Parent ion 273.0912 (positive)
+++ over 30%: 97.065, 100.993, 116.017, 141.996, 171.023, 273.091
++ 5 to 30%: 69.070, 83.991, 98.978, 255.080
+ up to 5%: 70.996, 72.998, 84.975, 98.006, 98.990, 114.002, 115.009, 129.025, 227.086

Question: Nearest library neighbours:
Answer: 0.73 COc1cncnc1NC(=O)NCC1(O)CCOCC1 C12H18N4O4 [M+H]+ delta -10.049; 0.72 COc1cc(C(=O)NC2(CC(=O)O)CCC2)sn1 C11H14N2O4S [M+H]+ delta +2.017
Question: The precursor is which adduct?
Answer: [M+H]+
Question: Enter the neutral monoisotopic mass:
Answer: 272.0831
Question: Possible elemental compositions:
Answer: C11H14ClFN4O (-0.3 ppm), C11H22ClFS2 (+1.4 ppm), C11H16N2O4S (+3.1 ppm); 37 CHNOPSFCl formulas within 10 ppm
Question: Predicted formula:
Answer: C11H16N2O4S
Question: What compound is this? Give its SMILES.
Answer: C(NC(=O)c1cc(OC)ns1)C(CCC)C(=O)O
Question: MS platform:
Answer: Bruker timsTOF Pro 2
Question: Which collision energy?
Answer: 20/40/60 eV combined
